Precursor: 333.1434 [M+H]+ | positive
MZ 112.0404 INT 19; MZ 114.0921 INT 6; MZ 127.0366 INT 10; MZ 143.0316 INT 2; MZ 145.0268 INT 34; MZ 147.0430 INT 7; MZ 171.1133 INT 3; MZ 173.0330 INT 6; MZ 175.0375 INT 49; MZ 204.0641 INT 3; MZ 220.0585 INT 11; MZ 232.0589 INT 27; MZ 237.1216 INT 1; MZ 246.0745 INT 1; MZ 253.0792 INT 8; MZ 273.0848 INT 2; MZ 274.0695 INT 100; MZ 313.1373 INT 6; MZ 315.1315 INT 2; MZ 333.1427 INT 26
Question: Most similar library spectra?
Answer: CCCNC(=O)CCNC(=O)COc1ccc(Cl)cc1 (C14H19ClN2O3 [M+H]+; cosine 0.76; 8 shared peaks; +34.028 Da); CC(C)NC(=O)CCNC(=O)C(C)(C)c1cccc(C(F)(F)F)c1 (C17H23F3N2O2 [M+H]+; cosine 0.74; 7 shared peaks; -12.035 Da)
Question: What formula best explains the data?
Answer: C15H19F3N2O3
Question: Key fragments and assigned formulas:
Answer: 313.1373 C15H19F2N2O3+; 274.0695 C12H11F3NO3+; 232.0589 C10H9F3NO2+; 220.0585 C9H9F3NO2+; 175.0375 C8H6F3O+; 147.0430 C9H7O2+; 145.0268 C7H4F3+; 114.0921 C6H12NO+
Question: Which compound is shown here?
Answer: N-(propan-2-yl)-3-{2-[4-(trifluoromethyl)phenoxy]acetamido}propanamide
Question: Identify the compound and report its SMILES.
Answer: CC(C)NC(=O)CCNC(=O)COc1ccc(C(F)(F)F)cc1
Question: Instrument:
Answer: Bruker timsTOF Pro 2
Question: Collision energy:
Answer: 20/40/60 eV combined
Question: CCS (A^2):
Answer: 184.8
